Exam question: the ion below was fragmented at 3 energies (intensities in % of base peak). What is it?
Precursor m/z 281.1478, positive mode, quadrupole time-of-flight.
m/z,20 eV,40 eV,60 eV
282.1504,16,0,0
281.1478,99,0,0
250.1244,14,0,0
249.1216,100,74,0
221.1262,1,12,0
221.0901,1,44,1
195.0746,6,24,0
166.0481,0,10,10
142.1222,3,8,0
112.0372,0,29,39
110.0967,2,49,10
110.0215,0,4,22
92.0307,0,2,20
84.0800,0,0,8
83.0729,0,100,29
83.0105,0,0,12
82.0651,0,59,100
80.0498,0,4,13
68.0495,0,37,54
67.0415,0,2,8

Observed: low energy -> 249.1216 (C11H16F3N2O+) base peak; high energy -> 82.0651 (C5H8N+) base peak.
1. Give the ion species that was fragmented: [M+H]+
2. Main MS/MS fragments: 249.1216 C11H16F3N2O+, 221.1262 C10H16F3N2+, 221.0901 C9H12F3N2O+, 195.0746 C7H10F3N2O+, 166.0481 C6H7F3NO+, 112.0372 C3H5F3N+, 110.0967 C7H12N+, 110.0215 C3H3F3N+
3. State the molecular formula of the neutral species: C12H19F3N2O2
4. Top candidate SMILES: N1(CC(F)(F)F)CCC(N2CCCC(OC)C2)C1=O
